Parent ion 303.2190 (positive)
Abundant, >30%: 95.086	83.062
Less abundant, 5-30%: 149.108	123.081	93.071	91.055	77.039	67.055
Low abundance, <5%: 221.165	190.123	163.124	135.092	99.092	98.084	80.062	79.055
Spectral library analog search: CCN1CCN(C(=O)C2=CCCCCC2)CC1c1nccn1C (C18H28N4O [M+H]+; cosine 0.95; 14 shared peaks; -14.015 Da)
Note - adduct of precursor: [M+H]+
Top-ranked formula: C17H26N4O
Label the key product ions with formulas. 149.108 C9H13N2+, 123.081 C8H11O+, 95.086 C7H11+, 93.071 C7H9+, 91.055 C7H7+, 83.062 C4H7N2+, 77.039 C6H5+, 67.055 C5H7+
Assigned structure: CN1CCN(C(=O)C2=CCCCCC2)CC1c1nccn1C
MS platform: Bruker timsTOF Pro 2
Which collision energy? 60 eV
Collision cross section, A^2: 171.3
